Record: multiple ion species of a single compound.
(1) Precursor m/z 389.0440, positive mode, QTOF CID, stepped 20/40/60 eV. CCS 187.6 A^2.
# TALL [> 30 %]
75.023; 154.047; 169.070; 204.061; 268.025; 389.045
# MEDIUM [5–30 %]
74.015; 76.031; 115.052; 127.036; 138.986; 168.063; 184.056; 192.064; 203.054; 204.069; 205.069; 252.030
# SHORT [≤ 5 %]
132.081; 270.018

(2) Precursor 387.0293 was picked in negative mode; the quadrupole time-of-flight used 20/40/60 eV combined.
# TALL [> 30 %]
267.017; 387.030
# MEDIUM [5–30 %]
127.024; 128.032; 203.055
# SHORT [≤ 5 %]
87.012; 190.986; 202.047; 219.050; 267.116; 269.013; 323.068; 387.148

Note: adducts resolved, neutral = 388.0367 from 389.0440 as [M+H]+; 388.0366 from 387.0293 as [M-H]-.
formula: C15H14F2N2O4S2
fragments: from the [M+H]+ precursor, 76.031 C6H4+; 75.023 C6H3+; 74.015 C6H2+
smiles: O=S(=O)(Nc1cc(F)cc(F)c1)c1ccc(S(=O)(=O)NC2CC2)cc1
